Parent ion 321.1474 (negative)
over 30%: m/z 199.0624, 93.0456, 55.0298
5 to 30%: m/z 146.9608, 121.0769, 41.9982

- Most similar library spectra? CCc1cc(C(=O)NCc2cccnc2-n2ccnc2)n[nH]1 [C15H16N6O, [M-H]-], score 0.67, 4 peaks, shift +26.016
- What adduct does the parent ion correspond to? [M-H]-
- Candidate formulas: C14H27O6P (+0.5 ppm), C17H18N6O (+1.5 ppm), C15H23N4O2P (-3.7 ppm), C22H20F2 (+4.3 ppm), C13H26N2O5S (-4.9 ppm); 21 CHNOPSFCl formulas within 5 ppm
- Give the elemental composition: C17H18N6O
- Annotate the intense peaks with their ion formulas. 199.0624 C10H7N4O-; 121.0769 C7H9N2-; 41.9982 CNO-
- Note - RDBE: 12
- Please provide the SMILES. CC(C)c1ncncc1C(=O)Nc1cccc(-c2nncn2C)c1
- MS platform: Orbitrap ID-X
- CE: NCE 45
